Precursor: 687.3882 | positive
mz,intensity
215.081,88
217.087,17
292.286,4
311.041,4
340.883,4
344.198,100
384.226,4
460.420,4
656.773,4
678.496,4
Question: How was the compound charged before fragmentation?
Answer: [2M+H]+
Question: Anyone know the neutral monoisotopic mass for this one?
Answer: 343.1896
Question: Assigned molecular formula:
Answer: C19H25N3O3
Question: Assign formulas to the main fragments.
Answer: 344.198 C19H26N3O3+; 215.081 C12H11N2O2+
Question: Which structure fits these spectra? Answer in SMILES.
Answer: COc1ccccc1-n1ncc(C(=O)N2CCC(C)C(OC)C2)c1C
Question: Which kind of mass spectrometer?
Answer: Bruker timsTOF Pro 2
Question: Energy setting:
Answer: 60 eV
Question: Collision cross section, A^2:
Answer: 252.4
